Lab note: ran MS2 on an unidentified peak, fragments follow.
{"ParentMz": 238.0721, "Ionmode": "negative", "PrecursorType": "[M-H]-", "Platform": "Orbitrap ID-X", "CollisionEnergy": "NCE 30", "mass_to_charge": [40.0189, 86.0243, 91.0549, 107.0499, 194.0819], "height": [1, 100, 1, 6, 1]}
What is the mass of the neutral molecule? 239.0794. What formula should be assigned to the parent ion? C11H12NO5-. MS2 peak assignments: 107.0499 C7H7O-; 86.0243 C3H4NO2-. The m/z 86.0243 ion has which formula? C3H4NO2-. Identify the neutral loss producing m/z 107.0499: C4H5NO4. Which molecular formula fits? C11H13NO5. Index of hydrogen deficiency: 6. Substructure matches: carboxylic acid, primary amine, benzene ring. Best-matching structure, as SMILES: NC(C(=O)O)C(OCc1ccccc1)C(=O)O. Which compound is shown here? Dl-tboa.
